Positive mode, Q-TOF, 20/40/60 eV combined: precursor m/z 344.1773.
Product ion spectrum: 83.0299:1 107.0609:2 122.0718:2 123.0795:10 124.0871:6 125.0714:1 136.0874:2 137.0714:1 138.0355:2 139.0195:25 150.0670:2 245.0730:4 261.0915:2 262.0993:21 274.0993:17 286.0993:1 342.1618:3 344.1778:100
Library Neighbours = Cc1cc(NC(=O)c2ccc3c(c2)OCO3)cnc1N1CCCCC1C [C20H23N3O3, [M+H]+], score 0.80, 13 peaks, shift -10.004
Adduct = [M+H]+
Neutral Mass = 343.1696
Formula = C19H22FN3O2
Smiles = Cc1cc(NC(=O)c2ccc(O)cc2F)cnc1N1CCCCC1C
Name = 2-fluoro-4-hydroxy-N-[5-methyl-6-(2-methylpiperidin-1-yl)pyridin-3-yl]benzamide
